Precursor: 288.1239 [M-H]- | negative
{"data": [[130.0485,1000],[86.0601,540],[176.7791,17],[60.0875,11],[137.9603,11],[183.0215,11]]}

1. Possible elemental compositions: C16H19NO4 (-0.8 ppm), C7H21FN5O4P (-1.2 ppm), C11H19F4NO3 (+3.7 ppm), C9H16F5N5 (-4.9 ppm); 22 CHNOPSFCl formulas within 10 ppm
2. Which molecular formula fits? C16H19NO4
3. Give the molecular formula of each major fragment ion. 86.0601 C4H8NO-
4. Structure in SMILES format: O=C(O)C1COCCN1C(=O)C1CCCc2ccccc21
5. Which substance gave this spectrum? 4-(1,2,3,4-tetrahydronaphthalene-1-carbonyl)morpholine-3-carboxylic acid
6. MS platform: Bruker timsTOF Pro 2
7. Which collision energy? 60 eV
8. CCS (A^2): 181.7
